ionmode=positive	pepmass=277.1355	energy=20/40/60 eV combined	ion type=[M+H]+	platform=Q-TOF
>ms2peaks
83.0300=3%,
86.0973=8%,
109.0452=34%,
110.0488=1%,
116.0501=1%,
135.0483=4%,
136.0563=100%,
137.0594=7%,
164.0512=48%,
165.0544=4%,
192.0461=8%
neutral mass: 276.1274
precursor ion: C15H18FN2O2+
formula: C15H17FN2O2
groups: amide, lactam, benzene ring, aryl fluoride
smiles: CC1(C)CC1NC(=O)CN1C(=O)Cc2cc(F)ccc21
